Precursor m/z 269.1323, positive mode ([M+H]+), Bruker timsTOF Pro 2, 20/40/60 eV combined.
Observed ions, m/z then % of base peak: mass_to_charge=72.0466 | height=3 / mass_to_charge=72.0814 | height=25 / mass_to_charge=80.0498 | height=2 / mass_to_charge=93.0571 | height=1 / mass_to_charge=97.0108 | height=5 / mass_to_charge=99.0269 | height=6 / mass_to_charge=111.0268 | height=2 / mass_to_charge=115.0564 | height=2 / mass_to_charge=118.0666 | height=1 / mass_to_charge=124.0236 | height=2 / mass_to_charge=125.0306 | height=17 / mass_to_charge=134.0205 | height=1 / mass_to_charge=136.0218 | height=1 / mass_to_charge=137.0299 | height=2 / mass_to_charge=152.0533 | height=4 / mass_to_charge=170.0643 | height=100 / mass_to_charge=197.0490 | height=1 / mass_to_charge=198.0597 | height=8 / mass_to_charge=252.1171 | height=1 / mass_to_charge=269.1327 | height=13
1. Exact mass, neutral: 268.1245
2. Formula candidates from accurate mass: C13H20N2O2S (+1.8 ppm), C8H15F3N6O (-3.4 ppm), C11H25O3PS (-4.4 ppm), C18H17FO (-4.9 ppm), C8H21ClN6S (+5.0 ppm); 18 CHNOPSFCl formulas within 10 ppm
3. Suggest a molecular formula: C13H20N2O2S
4. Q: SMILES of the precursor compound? CC(C)C(N)C(=O)N1CCOC(c2cccs2)C1
